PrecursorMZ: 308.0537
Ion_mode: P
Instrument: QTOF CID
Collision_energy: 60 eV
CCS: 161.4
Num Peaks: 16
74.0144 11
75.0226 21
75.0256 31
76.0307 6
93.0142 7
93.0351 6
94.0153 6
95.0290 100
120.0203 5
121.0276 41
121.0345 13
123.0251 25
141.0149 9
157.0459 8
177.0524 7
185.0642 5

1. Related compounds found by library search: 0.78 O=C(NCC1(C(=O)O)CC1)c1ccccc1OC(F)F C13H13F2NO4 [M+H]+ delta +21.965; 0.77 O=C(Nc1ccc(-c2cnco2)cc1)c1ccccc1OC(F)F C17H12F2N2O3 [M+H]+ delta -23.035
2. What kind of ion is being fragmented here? [M+H-CH3OH]+
3. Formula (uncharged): C16H12F3NO4
4. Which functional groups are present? ester, amide, methoxy, benzene ring, aryl fluoride
5. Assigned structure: COC(=O)c1cc(NC(=O)c2ccccc2OC(F)F)ccc1F
